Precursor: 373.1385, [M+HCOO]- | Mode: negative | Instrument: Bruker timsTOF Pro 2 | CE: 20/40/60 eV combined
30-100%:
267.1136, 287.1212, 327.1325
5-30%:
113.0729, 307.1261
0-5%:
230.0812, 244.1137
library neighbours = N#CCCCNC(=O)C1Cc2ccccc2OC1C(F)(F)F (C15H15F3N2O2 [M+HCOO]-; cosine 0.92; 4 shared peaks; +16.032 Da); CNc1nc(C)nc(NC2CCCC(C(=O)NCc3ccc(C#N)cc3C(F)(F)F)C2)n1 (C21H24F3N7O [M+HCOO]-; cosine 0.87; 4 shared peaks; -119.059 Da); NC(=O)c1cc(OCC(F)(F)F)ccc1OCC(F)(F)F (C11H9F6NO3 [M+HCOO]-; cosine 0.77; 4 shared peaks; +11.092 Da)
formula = C16H19F3N2O2
smiles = C(C)(Cc1ccc(C(F)(F)F)cc1)C(=O)N1CCC(C(N)=O)C1
